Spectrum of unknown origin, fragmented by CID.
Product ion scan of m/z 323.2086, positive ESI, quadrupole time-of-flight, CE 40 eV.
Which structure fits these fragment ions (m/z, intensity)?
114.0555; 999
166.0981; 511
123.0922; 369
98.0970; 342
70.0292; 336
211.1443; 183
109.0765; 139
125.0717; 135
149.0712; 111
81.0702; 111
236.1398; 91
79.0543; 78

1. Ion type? [M+H]+
2. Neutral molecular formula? C16H26N4O3
3. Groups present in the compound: urea; morpholine
4. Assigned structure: CC(C)c1nc(C2CCCCCN2C(=O)N2CCOCC2)no1
